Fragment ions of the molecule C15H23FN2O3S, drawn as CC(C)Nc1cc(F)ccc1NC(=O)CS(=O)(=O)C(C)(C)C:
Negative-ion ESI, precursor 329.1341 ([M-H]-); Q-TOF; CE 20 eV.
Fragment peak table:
78.9866:19 135.0487:99 151.0313:8 193.0779:100 329.1326:12
